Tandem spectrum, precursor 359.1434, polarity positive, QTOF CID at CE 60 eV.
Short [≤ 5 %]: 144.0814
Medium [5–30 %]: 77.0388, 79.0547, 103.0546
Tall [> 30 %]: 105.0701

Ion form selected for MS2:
[M+H]+
Elemental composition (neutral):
C19H22N2O3S
What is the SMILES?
Cc1ccc(CN(C)S(=O)(=O)c2ccc(N3CCCC3=O)cc2)cc1
